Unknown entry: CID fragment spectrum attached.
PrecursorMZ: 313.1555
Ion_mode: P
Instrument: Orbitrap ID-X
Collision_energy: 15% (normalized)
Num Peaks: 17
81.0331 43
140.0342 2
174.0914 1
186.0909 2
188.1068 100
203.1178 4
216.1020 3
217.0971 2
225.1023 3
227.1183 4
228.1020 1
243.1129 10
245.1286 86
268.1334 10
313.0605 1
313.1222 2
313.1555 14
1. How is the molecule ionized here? [M+H]+
2. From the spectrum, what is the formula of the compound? C18H20N2O3
3. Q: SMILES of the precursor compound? CC(=O)Nc1ccc(C2(C(=O)NCc3ccco3)CCC2)cc1
4. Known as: 1-(4-ACETAMIDOPHENYL)-N-[(FURAN-2-YL)METHYL]CYCLOBUTANE-1-CARBOXAMIDE
